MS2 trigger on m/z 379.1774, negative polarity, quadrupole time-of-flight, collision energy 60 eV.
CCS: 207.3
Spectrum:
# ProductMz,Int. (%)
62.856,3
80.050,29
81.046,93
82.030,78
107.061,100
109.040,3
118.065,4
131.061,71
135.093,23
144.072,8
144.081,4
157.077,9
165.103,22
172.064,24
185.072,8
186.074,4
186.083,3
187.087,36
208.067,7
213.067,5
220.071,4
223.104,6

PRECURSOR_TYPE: [M-H]-
Uncharged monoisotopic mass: 380.1848
Can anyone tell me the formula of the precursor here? C21H23N4O3-
Main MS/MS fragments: 107.061 C6H7N2-, 82.030 C4H4NO-, 81.046 C4H5N2-
Which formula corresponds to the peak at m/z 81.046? C4H5N2-
What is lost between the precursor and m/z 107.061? C15H16N2O3
From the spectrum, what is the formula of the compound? C21H24N4O3
Rings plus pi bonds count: 12
What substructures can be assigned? amide, benzene ring, pyrazole
Putative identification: 5-methyl-N-[2-methyl-5-(4-methyl-1,3-oxazol-2-yl)phenyl]-1-(oxan-4-yl)-1H-pyrazole-4-carboxamide
Resolved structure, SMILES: Cc1coc(-c2ccc(C)c(NC(=O)c3cnn(C4CCOCC4)c3C)c2)n1
